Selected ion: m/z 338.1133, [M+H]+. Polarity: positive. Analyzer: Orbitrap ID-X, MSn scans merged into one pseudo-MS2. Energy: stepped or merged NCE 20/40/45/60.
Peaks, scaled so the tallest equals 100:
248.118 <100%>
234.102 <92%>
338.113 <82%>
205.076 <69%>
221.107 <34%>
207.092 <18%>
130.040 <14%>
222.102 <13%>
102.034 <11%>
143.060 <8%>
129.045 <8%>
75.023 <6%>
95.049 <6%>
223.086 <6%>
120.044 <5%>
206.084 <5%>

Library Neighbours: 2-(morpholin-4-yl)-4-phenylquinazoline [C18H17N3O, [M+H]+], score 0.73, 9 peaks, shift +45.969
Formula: C18H15N3O4
Rdbe: 13
Smiles: O=C(O)CC(Nc1nc(-c2ccccc2)nc2ccccc12)C(=O)O
